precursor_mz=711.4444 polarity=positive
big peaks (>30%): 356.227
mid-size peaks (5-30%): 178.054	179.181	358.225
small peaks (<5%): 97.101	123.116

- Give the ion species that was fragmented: [2M+H]+
- How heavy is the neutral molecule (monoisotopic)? 355.2181
- What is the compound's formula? C19H33NO3S
- What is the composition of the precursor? C38H67N2O6S2+
- Total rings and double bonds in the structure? 4
- List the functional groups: amide; sulfone
- Structure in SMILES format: O=C(NCC1(C2CCCCC2)CCCCC1)C1CCCCS1(=O)=O
- Instrument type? Bruker timsTOF Pro 2
- CE: 40 eV
- CCS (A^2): 272.4
